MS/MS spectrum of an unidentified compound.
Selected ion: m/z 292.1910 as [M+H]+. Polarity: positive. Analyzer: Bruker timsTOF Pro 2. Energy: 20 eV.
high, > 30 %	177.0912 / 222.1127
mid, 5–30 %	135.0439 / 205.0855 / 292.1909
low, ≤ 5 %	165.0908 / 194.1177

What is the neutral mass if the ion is [M+H]+? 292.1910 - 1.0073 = 291.1837 Da.
9 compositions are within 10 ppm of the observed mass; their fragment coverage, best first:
C17H25NO3 +1.0 ppm, 97%
C12H26ClN5O +3.9 ppm, 56%
C10H22FN7O2 +6.3 ppm, 53%
C15H27F2NS +1.7 ppm, 43%
C11H26N5O2P +4.5 ppm, 3%
Selected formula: C17H25NO3 (error +1.0 ppm, RDBE 6).
The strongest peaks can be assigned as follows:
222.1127 C12H16NO3+, loss of C5H10
205.0855 C12H13O3+, loss of C5H13N
177.0912 C11H13O2+, loss of C6H13NO
135.0439 C8H7O2+, loss of C9H19NO
Candidate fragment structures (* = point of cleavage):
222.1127 *NC(=O)COc1cccc2c1OC(C)(C)C2
205.0855 *C(=O)COc1cccc2c1OC(C)(C)C2
177.0912 *COc1cccc2c1OC(C)(C)C2
The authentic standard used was 2-[(2,2-dimethyl-2,3-dihydro-1-benzofuran-7-yl)oxy]-N-(2-methylbutan-2-yl)acetamide, C17H25NO3, SMILES c1ccc(OCC(=O)NC(C)(C)CC)c2c1CC(C)(C)O2.
